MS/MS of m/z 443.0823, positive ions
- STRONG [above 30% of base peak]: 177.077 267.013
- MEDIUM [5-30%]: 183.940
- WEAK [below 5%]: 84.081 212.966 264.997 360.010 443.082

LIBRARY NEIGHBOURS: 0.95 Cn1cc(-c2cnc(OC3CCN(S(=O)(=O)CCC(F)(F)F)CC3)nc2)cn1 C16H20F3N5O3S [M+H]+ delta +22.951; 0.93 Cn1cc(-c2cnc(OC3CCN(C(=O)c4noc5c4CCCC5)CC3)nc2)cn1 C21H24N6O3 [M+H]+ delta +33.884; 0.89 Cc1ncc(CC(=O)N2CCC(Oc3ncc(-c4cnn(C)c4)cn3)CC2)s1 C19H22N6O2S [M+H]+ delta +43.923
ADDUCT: [M+H]+
FORMULA: C19H19BrN6O2
PRECURSOR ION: C19H20BrN6O2+
FRAGMENTS: 267.013 C11H12BrN2O+, 183.940 C6H3BrNO+, 177.077 C8H9N4O+
RDBE: 13
SMILES: Cn1cc(-c2cnc(OC3CCN(C(=O)c4cncc(Br)c4)CC3)nc2)cn1
INSTRUMENT: Orbitrap ID-X
COLLISION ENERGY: NCE 20%
